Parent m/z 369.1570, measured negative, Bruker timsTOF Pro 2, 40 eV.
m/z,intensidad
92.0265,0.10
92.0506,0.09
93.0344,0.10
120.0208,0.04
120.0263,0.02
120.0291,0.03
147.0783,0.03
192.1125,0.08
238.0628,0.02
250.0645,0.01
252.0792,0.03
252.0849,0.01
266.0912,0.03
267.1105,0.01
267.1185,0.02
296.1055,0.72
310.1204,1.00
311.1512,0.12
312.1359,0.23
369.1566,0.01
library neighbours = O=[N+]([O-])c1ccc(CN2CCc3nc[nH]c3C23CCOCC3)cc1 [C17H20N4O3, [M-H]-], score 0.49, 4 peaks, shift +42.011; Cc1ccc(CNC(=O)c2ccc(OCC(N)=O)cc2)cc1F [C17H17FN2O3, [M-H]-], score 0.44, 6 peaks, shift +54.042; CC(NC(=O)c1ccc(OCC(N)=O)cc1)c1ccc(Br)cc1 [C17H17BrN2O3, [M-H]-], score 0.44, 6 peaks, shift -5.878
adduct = [M-H]-
neutral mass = 370.1641
candidate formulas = C19H22N4O4 (+0.5 ppm), C18H25F2N2O2P (+5.7 ppm), C15H32ClN2O2PS (+8.7 ppm); 77 CHNOPSFCl formulas within 10 ppm
formula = C19H22N4O4
precursor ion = C19H21N4O4-
fragments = 312.1359 C17H18N3O3-, 310.1204 C17H16N3O3-, 296.1055 C16H14N3O3-
smiles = Cc1nc(N2CCOCC2)ccc1NC(=O)c1ccc(OCC(N)=O)cc1
